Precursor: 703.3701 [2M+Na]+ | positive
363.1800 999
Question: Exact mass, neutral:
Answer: 340.1899
Question: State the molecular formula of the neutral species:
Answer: C19H24N4O2
Question: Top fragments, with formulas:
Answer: 363.1800 C19H24N4NaO2+
Question: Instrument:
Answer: Bruker timsTOF Pro 2
Question: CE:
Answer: stepped 20/40/60 eV
Question: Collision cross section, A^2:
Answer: 273.8
